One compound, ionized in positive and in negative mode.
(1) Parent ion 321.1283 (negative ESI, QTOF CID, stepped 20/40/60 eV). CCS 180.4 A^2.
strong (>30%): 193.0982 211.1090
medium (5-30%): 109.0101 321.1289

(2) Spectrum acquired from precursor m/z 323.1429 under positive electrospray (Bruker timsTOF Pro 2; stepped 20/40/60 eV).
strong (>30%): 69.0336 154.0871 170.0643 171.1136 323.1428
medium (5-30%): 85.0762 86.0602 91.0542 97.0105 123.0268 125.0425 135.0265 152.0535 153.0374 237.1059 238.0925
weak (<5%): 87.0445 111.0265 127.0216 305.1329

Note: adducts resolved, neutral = 322.1356 from 321.1283 as [M-H]-; 322.1356 from 323.1429 as [M+H]+.
State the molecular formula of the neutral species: C16H22N2O3S. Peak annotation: from the [M-H]- precursor, 211.1090 C10H15N2O3-, 193.0982 C10H13N2O2-, 109.0101 C6H5S-. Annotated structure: O=C(CCCNC(=O)C1CC1)NCC1OCCc2sccc21. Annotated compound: 4-(cyclopropylformamido)-N-({4H,6H,7H-thieno[3,2-c]pyran-4-yl}methyl)butanamide.
